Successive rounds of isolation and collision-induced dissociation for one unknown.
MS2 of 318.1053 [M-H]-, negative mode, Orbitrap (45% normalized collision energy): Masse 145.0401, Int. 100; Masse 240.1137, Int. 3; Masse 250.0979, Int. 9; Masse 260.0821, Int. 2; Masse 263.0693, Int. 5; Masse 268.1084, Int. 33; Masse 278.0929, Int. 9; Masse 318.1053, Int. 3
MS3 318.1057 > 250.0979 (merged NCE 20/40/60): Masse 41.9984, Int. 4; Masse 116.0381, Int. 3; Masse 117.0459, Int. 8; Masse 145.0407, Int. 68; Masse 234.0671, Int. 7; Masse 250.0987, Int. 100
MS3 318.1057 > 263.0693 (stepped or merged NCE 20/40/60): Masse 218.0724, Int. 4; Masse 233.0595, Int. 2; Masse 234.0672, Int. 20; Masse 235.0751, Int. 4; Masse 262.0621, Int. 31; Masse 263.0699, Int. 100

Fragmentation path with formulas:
C16H14F2N3O2- -(CH2F2O)-> C15H12N3O-
C16H14F2N3O2- -(CH5F2)-> C15H9N3O2-
- Proposed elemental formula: C16H15F2N3O2
- Top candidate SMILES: O=C(c1cc2ccncc2c(=O)[nH]1)N1CCC2(CC1)CC2(F)F
